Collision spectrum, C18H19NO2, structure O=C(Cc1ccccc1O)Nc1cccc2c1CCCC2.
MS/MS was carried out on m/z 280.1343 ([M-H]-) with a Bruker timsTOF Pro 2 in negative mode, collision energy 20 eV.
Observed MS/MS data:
133.030 1.000 C8H5O2-
280.135 0.609 C18H18NO2-
146.098 0.397 C10H12N-
107.050 0.053 C7H7O-
